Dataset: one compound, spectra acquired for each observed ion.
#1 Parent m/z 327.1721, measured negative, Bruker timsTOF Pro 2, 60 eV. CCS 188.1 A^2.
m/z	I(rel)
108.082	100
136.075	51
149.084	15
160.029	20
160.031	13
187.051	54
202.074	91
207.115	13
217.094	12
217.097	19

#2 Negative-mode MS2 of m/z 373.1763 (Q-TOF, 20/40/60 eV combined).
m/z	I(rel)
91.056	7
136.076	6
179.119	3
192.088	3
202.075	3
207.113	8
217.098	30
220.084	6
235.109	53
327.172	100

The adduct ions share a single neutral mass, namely 328.1794 from 327.1721 as [M-H]-, 328.1781 from 373.1763 as [M+HCOO]-.
FORMULA: C19H24N2O3
FRAGMENTS: from the [M-H]- precursor, 217.097 C12H13N2O2-, 202.074 C11H10N2O2-, 187.051 C10H7N2O2-, 136.075 C8H10NO-, 108.082 C7H10N-
SMILES: c1ccccc1CC(O)CN(C)C(=O)c1cc(O)nc(C(C)C)c1
NAME: 2-hydroxy-N-(2-hydroxy-3-phenylpropyl)-N-methyl-6-(propan-2-yl)pyridine-4-carboxamide
